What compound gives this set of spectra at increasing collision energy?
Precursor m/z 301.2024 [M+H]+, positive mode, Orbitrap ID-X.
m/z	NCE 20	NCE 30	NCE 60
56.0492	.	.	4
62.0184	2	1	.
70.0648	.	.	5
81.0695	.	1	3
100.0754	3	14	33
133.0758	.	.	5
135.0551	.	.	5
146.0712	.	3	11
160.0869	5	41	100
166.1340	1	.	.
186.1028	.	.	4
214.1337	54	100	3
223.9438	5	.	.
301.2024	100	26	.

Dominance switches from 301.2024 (C17H25N4O+) to 160.0869 (C9H10N3+) across the collision energy range.
Peak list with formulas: 214.1337 C13H16N3+, 160.0869 C9H10N3+, 146.0712 C8H8N3+, 100.0754 C5H10NO+
Proposed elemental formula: C17H24N4O
Resolved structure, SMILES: Cc1nc(N2CCCC(CN3CCOCC3)C2)ccc1C#N
